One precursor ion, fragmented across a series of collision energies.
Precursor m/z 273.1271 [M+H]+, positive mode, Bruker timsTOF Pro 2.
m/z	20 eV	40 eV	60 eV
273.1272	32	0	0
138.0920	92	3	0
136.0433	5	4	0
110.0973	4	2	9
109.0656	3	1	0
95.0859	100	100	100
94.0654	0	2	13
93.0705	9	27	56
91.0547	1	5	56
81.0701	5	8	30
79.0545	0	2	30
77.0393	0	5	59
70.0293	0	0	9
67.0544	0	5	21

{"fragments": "138.0920 C8H12NO+, 95.0859 C7H11+, 94.0654 C6H8N+, 93.0705 C7H9+, 91.0547 C7H7+, 81.0701 C6H9+, 79.0545 C6H7+, 77.0393 C6H5+", "formula": "C12H20N2O3S", "smiles": "C1N(C(=O)N2CCS(=O)(=O)CC2)CC12CCCC2"}
